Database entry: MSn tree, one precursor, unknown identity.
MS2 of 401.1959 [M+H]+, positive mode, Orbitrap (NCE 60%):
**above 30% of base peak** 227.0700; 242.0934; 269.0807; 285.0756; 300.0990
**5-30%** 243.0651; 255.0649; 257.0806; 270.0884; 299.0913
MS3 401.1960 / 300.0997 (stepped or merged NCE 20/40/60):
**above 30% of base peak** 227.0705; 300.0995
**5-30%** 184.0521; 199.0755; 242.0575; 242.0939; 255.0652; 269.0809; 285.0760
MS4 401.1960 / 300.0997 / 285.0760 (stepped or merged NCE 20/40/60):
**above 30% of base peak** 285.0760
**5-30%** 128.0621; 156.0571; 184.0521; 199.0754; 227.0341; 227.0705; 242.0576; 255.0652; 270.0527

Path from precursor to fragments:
C23H29O6+, minus C6H13O gives C17H16O5+, minus CH3 gives C16H13O5+
1. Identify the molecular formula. C23H28O6
2. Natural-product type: Shikimates and Phenylpropanoids; Lignans; Dibenzocyclooctadienes lignans
3. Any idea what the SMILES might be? COc1cc2c(c(OC)c1OC)-c1c(cc3c(c1OC)OCO3)CC(C)C(C)C2
4. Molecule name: Schisandrin B
